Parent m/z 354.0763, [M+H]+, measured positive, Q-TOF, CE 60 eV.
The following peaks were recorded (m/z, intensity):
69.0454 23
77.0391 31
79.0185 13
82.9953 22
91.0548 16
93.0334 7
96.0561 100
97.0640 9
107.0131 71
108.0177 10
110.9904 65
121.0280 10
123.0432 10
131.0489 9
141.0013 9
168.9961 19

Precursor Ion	C14H16N3O6S+
Diagnostic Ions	77.0391 = phenyl
Formula	C14H15N3O6S
Rdbe	9
Groups	carboxylic acid, sulfonamide, benzene ring, pyrazole
Smiles	Cn1ncc(NS(=O)(=O)c2cccc3c2OCCCO3)c1C(=O)O
